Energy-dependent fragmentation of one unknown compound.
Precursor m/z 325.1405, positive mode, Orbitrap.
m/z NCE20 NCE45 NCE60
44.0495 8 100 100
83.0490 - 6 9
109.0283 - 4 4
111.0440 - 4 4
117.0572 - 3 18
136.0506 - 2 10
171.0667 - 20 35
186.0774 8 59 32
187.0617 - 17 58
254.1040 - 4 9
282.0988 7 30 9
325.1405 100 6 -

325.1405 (C16H17N6O2+) rules the low-energy spectrum, and 44.0495 (C2H6N+) rules the high-energy one.
Adduct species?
[M+H]+
Propose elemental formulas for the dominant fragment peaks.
282.0988 C14H12N5O2+; 186.0774 C9H8N5+; 44.0495 C2H6N+
Elemental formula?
C16H16N6O2
SMILES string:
c1c(-c2noc(C34CNCC3COC4)n2)ccnc1-n1cccn1
